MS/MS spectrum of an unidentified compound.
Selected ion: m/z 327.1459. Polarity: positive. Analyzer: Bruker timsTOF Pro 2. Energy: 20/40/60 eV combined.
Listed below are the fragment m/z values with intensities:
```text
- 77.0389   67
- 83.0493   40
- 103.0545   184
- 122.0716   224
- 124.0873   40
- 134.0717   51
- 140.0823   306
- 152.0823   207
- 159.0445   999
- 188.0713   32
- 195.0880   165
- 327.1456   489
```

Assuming [M+H]+, what neutral mass results? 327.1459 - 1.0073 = 326.1386 Da.
Accurate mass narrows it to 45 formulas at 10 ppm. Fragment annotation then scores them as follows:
C10H18N10OS +0.1 ppm, 100%
C14H19FN4O4 -1.3 ppm, 100%
C17H18N4O3 +2.2 ppm, 100%
C15H23N2O4P -2.8 ppm, 100%
C12H19ClN8O +4.9 ppm, 100%
Equal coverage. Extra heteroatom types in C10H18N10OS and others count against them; C17H18N4O3 stands (+2.2 ppm, RDBE 11).
Interpretation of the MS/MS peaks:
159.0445 C10H7O2+, loss of C7H12N4O
152.0823 C7H10N3O+, loss of C10H9NO2
140.0823 C6H10N3O+, loss of C11H9NO2
122.0716 C6H8N3+, loss of C11H11NO3
103.0545 C8H7+, loss of C9H12N4O3
Possible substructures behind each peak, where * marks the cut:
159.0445 *C(=O)c1oc2ccccc2c1C
152.0823 *CC1CCOC1c1ncn[nH]1
140.0823 *C1CCOC1c1ncn[nH]1
Note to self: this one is Cc1c(C(=O)NCC2CCOC2c2ncn[nH]2)oc2ccccc12, C17H18N4O3.
